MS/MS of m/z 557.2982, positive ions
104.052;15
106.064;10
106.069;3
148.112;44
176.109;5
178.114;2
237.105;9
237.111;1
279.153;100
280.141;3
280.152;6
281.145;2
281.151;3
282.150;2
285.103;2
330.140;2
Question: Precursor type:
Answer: [2M+H]+
Question: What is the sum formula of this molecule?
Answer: C15H22N2OS
Question: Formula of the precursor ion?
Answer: C30H45N4O2S2+
Question: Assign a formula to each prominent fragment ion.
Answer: 279.153 C15H23N2OS+, 237.105 C12H17N2OS+, 148.112 C10H14N+, 106.064 C7H8N+, 104.052 C4H10NS+
Question: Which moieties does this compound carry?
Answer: amide, aniline nitrogen, thioether, benzene ring
Question: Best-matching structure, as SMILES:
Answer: CC(C)Nc1ccc(CC(=O)N2CCSCC2)cc1
Question: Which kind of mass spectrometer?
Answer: Bruker timsTOF Pro 2
Question: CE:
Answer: stepped 20/40/60 eV
Question: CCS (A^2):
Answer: 242.9
